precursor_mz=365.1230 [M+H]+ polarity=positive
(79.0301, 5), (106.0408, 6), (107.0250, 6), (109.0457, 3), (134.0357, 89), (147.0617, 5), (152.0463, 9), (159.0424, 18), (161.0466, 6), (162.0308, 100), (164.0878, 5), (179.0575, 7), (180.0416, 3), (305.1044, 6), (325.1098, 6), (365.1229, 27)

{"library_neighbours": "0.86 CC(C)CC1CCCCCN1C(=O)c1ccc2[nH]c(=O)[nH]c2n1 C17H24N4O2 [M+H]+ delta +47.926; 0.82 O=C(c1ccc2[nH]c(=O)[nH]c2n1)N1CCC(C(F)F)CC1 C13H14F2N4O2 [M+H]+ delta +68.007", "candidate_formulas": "C12H27ClFN2O3PS (+1.3 ppm), C17H15F3N4O2 (+2.8 ppm), C15H21FO9 (-3.4 ppm), C12H21F4N2O4P (-4.9 ppm); 115 CHNOPSFCl formulas within 10 ppm", "formula": "C17H15F3N4O2", "smiles": "[nH]1c(=O)[nH]c2nc(C(=O)NC(C)Cc3ccccc3C(F)(F)F)ccc12", "name": "2-oxo-N-{1-[2-(trifluoromethyl)phenyl]propan-2-yl}-1H,2H,3H-imidazo[4,5-b]pyridine-5-carboxamide", "instrument": "Bruker timsTOF Pro 2", "collision_energy": "stepped 20/40/60 eV", "ccs": "179.8"}
